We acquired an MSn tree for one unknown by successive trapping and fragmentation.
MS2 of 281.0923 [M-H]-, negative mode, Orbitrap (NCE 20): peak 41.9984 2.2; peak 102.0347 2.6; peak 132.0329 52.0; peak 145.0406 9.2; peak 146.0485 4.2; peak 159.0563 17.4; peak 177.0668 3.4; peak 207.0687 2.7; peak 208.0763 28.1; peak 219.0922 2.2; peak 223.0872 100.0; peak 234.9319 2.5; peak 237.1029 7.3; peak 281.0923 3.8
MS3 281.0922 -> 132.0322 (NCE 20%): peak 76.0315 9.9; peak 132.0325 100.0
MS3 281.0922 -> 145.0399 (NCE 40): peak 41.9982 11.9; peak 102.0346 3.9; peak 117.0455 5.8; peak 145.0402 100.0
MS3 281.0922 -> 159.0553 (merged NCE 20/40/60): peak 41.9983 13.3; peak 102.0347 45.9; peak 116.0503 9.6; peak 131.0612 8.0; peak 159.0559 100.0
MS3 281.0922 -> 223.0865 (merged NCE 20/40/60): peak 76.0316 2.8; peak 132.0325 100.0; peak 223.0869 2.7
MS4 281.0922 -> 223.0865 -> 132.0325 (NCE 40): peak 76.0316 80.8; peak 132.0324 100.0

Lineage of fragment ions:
C16H13N2O3- -(C9H9O2)-> C7H4N2O-
C16H13N2O3- -(C8H8O2)-> C8H5N2O-
C16H13N2O3- -(C7H6O2)-> C9H7N2O-
C16H13N2O3- -(C2H2O2)-> C14H11N2O- -(C7H7)-> C7H4N2O-
Assigned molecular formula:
C16H14N2O3
In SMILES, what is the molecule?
O=C(O)COc1nn(Cc2ccccc2)c2ccccc12
Library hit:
bendazac
